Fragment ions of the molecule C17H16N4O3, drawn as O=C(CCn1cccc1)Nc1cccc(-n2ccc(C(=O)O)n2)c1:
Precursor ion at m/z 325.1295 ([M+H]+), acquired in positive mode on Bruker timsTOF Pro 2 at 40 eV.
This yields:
dominant: 80.0500 186.0665
intermediate: 94.0292 122.0604 158.0712 184.0872 196.0874 212.0458 214.0981 240.0774 307.1194
